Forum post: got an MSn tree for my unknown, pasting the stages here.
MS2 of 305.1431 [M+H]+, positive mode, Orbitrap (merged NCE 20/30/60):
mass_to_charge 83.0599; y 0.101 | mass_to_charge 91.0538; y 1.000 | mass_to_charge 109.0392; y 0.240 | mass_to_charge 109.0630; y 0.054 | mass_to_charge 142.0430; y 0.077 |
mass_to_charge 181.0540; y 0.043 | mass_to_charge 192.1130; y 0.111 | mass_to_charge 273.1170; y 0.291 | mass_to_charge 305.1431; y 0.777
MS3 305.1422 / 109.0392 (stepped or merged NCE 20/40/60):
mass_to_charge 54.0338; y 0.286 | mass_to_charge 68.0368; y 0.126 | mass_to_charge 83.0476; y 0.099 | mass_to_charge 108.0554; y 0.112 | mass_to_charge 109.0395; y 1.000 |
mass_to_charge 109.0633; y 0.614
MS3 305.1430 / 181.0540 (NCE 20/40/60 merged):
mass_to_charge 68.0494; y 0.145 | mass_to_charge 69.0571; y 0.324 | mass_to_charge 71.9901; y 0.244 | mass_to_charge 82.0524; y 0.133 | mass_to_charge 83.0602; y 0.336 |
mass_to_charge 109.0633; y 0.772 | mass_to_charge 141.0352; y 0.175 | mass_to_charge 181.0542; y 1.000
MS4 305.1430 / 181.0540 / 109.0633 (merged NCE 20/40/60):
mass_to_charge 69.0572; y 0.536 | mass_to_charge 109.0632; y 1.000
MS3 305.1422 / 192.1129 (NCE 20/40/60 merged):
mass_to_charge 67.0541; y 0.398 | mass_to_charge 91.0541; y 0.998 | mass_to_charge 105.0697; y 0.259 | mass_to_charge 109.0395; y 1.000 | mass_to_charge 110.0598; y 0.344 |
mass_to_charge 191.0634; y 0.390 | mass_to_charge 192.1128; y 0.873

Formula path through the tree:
C15H21N4OS+, minus C8H12O gives C7H9N4S+
FORMULA: C15H20N4OS
SMILES: COCc1nsc(N2CCN(Cc3ccccc3)CC2)n1
NAME: 1-benzyl-4-[3-(methoxymethyl)-1,2,4-thiadiazol-5-yl]piperazine
